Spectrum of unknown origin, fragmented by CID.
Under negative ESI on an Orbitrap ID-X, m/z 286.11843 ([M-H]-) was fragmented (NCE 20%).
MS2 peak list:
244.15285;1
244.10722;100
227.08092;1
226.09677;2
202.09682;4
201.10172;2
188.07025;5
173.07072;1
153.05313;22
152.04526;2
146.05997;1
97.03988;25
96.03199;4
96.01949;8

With [M-H]- as the ion type, we get M = 286.11843 + 1.0073 = 287.1257.
Filtering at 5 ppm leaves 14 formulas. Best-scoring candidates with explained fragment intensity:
C10H17F4N3O2 +0.1 ppm, 76%
C9H18N7O2P -0.9 ppm, 99%
C8H14FN9O2 +0.9 ppm, 99%
C10H18ClN7O -1.5 ppm, 82%
C15H17N3O3 -4.5 ppm, 99%
Parsimony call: C15H17N3O3 (-4.5 ppm, RDBE 9) beats C9H18N7O2P, which covers the fragments equally but needs more heteroatom kinds.
Here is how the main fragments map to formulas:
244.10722 C13H14N3O2-, loss of ketene (C2H2O)
202.09682 C11H12N3O-, loss of C4H4O2
188.07025 C11H10NO2-, loss of C4H6N2O
153.05313 C6H7N3O2-, loss of C9H9O
97.03988 C4H5N2O-, loss of C11H11NO2
96.03199 C4H4N2O-, loss of C11H12NO2
Here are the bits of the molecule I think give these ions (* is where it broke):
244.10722 *NC(Cc1ccccc1)C(=O)Nc1cc(C)on1
188.07025 *C(=O)C(Cc1ccccc1)NC(C)=O
153.05313 *NC(*)C(=O)Nc1cc(C)on1
97.03988 *Nc1cc(C)on1
Pretty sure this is c1ccc(CC(NC(C)=O)C(=O)Nc2cc(C)on2)cc1 - formula checks out as C15H17N3O3.
